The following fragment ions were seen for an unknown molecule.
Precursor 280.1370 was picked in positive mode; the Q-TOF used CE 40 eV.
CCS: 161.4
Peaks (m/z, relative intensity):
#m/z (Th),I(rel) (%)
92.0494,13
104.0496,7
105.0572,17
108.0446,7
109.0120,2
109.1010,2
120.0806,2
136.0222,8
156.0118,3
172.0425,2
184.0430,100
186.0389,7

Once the [M+H-CH3OH]+ adduct is accounted for, M = 280.1370 + 31.0189 = 311.1559 Da.
Got 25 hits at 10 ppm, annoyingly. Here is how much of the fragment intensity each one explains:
C14H19F2N5O +0.6 ppm, 90%
C16H25NO3S +1.4 ppm, 96%
C10H26N5O2PS +4.7 ppm, 91%
C9H22FN7O2S +6.3 ppm, 91%
C16H22FNO4 +8.5 ppm, 89%
We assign C16H25NO3S, which fits the MS/MS peaks best (+1.4 ppm; RDBE = 5).
Subformula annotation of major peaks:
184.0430 C8H10NO2S+, loss of C7H12
136.0222 C7H6NS+, loss of C8H16O2
105.0572 C7H7N+, loss of C8H15O2S
104.0496 C7H6N+, loss of C8H16O2S
92.0494 C6H6N+, loss of C9H16O2S
These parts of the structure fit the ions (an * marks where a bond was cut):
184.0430 *CNc1ccccc1S(C)(=O)=O
105.0572 *CNc1ccccc1*
104.0496 *CNc1ccccc1*
92.0494 *Nc1ccccc1*
Pretty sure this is S(C)(=O)(=O)c1ccccc1NCC1(CCOC)CCCC1 - formula checks out as C16H25NO3S.
